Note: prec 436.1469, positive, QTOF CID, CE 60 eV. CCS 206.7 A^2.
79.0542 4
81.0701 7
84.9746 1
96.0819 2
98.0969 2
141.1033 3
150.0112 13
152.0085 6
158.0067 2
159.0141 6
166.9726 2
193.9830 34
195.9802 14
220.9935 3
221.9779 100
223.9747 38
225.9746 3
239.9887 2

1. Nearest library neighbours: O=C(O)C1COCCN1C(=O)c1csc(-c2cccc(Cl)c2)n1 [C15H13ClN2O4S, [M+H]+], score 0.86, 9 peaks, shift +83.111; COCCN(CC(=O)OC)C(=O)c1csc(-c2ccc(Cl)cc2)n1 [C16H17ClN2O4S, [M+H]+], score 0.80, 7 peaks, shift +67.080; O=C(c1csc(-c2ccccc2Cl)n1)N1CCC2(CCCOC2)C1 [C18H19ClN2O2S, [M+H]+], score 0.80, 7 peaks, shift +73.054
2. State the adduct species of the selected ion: [M+H]+
3. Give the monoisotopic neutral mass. 435.1383
4. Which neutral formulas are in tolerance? C21H24Cl2FN5 (+0.8 ppm), C21H26ClN3O3S (+2.9 ppm), C15H31Cl2N3O5S (+8.0 ppm), C17H27ClF4NO3P (+9.9 ppm); 208 CHNOPSFCl formulas within 10 ppm
5. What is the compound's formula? C21H26ClN3O3S
6. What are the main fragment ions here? 221.9779 C10H5ClNOS+, 193.9830 C9H5ClNS+, 159.0141 C9H5NS+, 141.1033 C7H13N2O+, 81.0701 C6H9+, 79.0542 C6H7+
7. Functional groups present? amide; carbamate; benzene ring; pyrrolidine; thiazole; aryl chloride
8. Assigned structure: CC1CC(CNC(=O)OC(C)(C)C)CN1C(=O)c1csc(-c2ccc(Cl)cc2)n1
